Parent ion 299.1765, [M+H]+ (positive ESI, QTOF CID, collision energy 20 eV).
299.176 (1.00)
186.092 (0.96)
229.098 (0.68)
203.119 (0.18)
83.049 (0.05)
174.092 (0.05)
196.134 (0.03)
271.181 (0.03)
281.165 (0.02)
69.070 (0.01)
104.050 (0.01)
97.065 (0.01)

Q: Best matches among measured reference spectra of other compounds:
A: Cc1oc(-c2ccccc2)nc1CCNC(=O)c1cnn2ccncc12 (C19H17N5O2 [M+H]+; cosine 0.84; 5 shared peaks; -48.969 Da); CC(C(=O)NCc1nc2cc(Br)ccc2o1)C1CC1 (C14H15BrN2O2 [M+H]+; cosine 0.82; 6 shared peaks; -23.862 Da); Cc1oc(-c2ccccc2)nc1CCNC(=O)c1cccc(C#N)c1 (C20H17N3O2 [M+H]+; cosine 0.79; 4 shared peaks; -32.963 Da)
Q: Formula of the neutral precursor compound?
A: C18H22N2O2
Q: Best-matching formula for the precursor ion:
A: C18H23N2O2+
Q: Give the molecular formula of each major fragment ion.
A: 229.098 C13H13N2O2+; 203.119 C12H15N2O+; 186.092 C12H12NO+
Q: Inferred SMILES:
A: Cc1oc(-c2ccccc2)nc1CCNC(=O)C(C)C1CC1
